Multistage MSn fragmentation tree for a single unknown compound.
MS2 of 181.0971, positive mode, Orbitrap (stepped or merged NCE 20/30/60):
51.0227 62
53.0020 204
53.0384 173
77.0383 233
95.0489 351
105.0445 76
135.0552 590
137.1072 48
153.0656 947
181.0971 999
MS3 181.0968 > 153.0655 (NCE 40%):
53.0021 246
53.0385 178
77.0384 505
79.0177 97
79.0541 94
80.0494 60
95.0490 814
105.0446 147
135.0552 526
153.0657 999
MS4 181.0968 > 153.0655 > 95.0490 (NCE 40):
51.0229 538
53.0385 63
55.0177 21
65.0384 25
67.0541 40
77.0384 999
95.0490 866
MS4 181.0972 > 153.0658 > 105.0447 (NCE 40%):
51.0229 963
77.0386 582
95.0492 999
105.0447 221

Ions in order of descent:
C9H13N2O2+ -(C2H4)-> C7H9N2O2+ -(CH2N2O)-> C6H7O+
C9H13N2O2+ -(C2H4)-> C7H9N2O2+ -(CH4O2)-> C6H5N2+
Ionization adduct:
[M+H]+
Molecular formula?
C9H12N2O2
Structure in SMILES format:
CCn1nc(C2CC2)cc1C(=O)O
Record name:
3-cyclopropyl-1-ethyl-1H-pyrazole-5-carboxylic acid
